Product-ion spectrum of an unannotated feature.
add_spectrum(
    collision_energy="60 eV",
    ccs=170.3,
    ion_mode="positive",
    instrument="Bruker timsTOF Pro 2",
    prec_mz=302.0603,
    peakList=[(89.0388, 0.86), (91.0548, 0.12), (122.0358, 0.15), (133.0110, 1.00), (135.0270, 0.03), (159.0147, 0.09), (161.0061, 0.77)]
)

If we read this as [M+H]+, the neutral should be 302.0603 - 1.0073 = 301.0530 Da.
Accurate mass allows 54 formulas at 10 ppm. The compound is C14H11N3O3S (+3.0 ppm, 11 rings plus double bonds).
Identify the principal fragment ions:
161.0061 C9H5OS+, loss of C5H7N3O2
159.0147 C9H5NS+, loss of C5H7N2O3
135.0270 C8H7S+, loss of C6H5N3O3
133.0110 C8H5S+, loss of C6H7N3O3
122.0358 C5H4N3O+, loss of C9H8O2S
Here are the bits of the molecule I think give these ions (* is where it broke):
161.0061 *C(=O)c1cc2ccccc2s1
135.0270 *c1cc2ccccc2s1
133.0110 *c1cc2ccccc2s1
With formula C14H11N3O3S, the structure that explains the spectrum is O=C(O)Cn1ccc(NC(=O)c2cc3ccccc3s2)n1.
